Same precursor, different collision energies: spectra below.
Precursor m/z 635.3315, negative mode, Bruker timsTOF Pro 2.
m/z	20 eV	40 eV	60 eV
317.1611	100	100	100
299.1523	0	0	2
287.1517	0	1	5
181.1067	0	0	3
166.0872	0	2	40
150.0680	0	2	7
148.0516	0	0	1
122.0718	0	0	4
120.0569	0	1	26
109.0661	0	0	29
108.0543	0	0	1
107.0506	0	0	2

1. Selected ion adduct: [2M-H]-
2. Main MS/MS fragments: 317.1611 C16H21N4O3-; 166.0872 C9H12NO2-; 120.0569 C6H6N3-; 109.0661 C7H9O-
3. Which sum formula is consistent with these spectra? C16H22N4O3
4. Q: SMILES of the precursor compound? CCc1cc(C)c(C(=O)N(C)CC2OCCC2c2ncn[nH]2)o1
